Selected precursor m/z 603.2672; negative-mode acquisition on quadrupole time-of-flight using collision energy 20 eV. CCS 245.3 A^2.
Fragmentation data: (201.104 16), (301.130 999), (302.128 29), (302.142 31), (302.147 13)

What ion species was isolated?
[2M-H]-
Give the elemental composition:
C15H18N4O3
Canonical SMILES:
CC(C)(CC(=O)Nc1ncn(CC(=O)O)n1)c1ccccc1
